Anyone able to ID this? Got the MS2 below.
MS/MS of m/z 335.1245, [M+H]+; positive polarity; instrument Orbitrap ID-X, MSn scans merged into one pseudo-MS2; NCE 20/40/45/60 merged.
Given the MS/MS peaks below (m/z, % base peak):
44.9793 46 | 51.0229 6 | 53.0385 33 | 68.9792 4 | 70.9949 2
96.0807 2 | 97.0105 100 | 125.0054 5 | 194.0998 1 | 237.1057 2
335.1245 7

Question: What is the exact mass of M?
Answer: 334.1174
Question: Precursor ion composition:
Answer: C17H23N2OS2+
Question: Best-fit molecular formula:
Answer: C17H22N2OS2
Question: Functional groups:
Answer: amide, tertiary amine, piperidine, thiophene
Question: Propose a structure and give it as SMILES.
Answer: C1CN(Cc2ccsc2)CCC1CNC(=O)c1cc(C)cs1
